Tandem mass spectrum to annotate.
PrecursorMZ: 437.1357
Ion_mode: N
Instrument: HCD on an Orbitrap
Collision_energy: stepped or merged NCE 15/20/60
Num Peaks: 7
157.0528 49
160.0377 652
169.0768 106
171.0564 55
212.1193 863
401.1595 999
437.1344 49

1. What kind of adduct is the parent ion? [M+Cl]-
2. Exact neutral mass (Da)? 402.1667
3. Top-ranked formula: C21H21F3N4O
4. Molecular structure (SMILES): O=C(CN1CCC(c2nc3ccccc3[nH]2)CC1)Nc1ccccc1C(F)(F)F
